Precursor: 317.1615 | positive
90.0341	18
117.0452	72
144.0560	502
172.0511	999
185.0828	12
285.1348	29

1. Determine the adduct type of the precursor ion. [M+H]+
2. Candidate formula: C16H20N4O3
3. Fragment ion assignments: 172.0511 C9H6N3O+; 144.0560 C8H6N3+
4. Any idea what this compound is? 5-{4-[(2S,4R)-4-methoxy-2-(methoxymethyl)pyrrolidine-1-carbonyl]phenyl}-1H-1,2,4-triazole
5. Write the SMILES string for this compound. COCC1CC(OC)CN1C(=O)c1ccc(-c2ncn[nH]2)cc1
6. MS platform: Bruker timsTOF Pro 2
7. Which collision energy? 40 eV
8. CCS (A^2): 175.2
